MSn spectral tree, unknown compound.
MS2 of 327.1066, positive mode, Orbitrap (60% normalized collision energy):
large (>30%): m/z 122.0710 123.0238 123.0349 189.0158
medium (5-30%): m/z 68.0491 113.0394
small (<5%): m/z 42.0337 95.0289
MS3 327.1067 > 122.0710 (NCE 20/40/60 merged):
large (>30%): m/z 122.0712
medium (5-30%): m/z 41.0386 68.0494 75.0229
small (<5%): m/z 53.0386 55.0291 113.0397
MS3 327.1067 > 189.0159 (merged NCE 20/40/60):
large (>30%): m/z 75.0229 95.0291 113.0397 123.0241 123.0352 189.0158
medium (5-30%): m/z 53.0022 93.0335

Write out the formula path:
C14H14F3N4O2+ -(C8H6F3NO2)-> C6H8N3+
C14H14F3N4O2+ -(C6H10N4)-> C8H4F3O2+
Precursor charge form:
[M+H]+
Empirical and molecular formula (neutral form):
C14H13F3N4O2
Output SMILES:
O=C(NC1CCCn2ncnc21)c1ccccc1OC(F)(F)F
